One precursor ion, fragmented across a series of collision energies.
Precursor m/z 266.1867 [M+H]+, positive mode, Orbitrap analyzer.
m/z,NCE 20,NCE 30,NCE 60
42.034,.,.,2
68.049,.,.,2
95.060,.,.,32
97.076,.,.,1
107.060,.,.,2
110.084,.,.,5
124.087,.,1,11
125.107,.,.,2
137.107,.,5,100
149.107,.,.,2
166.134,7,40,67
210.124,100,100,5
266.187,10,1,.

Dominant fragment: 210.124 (C10H16N3O2+) at low energy, 137.107 (C8H13N2+) at high energy.
Main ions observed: 210.124 C10H16N3O2+, 166.134 C9H16N3+, 137.107 C8H13N2+, 124.087 C6H10N3+, 95.060 C5H7N2+. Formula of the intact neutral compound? C14H23N3O2. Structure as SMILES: CC(C)c1n[nH]c2c1CN(C(=O)OC(C)(C)C)CC2.
